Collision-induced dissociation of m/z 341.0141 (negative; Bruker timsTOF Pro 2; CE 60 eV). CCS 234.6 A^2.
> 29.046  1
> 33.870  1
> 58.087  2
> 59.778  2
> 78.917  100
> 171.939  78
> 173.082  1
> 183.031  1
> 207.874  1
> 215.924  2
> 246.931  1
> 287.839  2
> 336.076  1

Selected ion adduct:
[M-H]-
Exact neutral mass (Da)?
342.0215
Assigned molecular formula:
C13H15BrN2O4
Anyone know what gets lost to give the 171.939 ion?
C8H11NO3
Output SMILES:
O=C(O)C1CCCN1C(=O)CCn1cc(Br)ccc1=O
